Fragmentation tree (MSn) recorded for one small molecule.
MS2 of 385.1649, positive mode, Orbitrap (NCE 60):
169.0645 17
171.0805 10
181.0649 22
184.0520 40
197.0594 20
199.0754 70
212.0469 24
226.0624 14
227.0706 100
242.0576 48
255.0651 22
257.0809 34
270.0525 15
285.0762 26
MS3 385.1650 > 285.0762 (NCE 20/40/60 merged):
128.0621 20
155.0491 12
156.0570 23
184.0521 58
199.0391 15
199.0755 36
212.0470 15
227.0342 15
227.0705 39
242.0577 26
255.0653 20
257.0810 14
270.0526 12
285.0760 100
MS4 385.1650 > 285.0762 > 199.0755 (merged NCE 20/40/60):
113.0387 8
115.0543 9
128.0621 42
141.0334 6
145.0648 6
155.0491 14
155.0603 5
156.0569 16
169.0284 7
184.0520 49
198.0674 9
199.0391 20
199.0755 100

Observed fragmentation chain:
C22H25O6+ -(C6H12O)-> C16H13O5+ -(C3H2O3)-> C13H11O2+
{"adduct": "[M+H]+", "formula": "C22H24O6", "np_class": "Shikimates and Phenylpropanoids; Lignans; Dibenzocyclooctadienes lignans", "smiles": "COc1c2c(cc3c1-c1c(cc4c(c1OC)OCO4)CC(C)C(C)C3)OCO2", "name": "Schizandrin C"}
